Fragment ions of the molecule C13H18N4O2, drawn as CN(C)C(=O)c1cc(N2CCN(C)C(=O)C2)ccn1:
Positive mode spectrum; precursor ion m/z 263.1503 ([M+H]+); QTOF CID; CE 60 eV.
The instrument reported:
- [78.034, 18] C5H4N+
- [92.050, 25]
- [105.045, 26] C6H5N2+
- [107.061, 27] C6H7N2+
- [113.072, 100] C5H9N2O+
- [119.061, 43] C7H7N2+
- [121.077, 22] C7H9N2+
- [131.061, 31] C8H7N2+
- [135.092, 32] C8H11N2+
- [136.088, 48] C7H10N3+
- [144.056, 23] C8H6N3+
- [146.073, 59] C8H8N3+
- [160.088, 79] C9H10N3+
- [162.103, 68] C9H12N3+
- [172.088, 37] C10H10N3+
- [173.096, 21]
